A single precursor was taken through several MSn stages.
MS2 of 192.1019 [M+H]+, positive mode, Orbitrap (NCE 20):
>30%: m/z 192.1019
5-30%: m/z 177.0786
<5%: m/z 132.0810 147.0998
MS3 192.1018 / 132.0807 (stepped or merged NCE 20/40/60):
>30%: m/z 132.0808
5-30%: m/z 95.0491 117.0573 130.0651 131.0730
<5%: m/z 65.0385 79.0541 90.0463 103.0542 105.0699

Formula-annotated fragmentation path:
C11H14NO2+, minus C2H4O2 gives C9H10N+
1. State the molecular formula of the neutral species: C11H13NO2
2. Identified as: 2-(1-methyl-2,3-dihydro-1H-indol-5-yl)acetic acid
3. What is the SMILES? c1cc2c(cc1CC(=O)O)CCN2C
